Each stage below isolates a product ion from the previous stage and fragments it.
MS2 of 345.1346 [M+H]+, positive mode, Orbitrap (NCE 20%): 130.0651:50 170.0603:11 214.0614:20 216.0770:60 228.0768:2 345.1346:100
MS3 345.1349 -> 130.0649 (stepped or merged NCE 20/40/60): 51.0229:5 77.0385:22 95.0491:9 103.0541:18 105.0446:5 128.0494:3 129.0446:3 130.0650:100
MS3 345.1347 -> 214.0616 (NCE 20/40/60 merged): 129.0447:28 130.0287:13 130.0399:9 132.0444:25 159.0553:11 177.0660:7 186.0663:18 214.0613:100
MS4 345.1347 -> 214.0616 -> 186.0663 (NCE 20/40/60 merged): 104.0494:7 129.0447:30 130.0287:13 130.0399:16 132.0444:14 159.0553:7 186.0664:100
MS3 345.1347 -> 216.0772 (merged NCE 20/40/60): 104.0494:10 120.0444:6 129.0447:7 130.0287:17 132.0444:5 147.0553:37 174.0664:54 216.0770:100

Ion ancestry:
C20H17N4O2+ -(C11H9N3O2)-> C9H8N+
C20H17N4O2+ -(C9H9N)-> C11H8N3O2+ -(CO)-> C10H8N3O+
C20H17N4O2+ -(C9H7N)-> C11H10N3O2+
Which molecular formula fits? C20H16N4O2
Propose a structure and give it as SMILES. O=C1NCc2nc3ccccc3c(=O)n2C1Cc1c[nH]c2ccccc12
Proper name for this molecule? Glyantrypine
